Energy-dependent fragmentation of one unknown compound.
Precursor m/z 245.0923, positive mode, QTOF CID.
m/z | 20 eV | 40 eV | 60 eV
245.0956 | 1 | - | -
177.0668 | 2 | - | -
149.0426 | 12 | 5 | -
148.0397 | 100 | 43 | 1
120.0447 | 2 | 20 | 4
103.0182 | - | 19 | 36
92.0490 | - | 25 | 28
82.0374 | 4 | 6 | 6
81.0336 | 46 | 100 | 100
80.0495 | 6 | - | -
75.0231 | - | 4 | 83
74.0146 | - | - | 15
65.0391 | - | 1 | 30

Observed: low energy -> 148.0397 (C8H6NO2+) base peak; high energy -> 81.0336 (C5H5O+) base peak.
The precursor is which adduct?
[M+H]+
Can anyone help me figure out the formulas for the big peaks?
148.0397 C8H6NO2+; 120.0447 C7H6NO+; 103.0182 C7H3O+; 92.0490 C6H6N+; 81.0336 C5H5O+; 75.0231 C6H3+; 74.0146 C6H2+; 65.0391 C5H5+
Anyone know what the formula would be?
C13H12N2O3
What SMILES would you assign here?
NC(=O)c1cccc(C(=O)NCc2ccoc2)c1
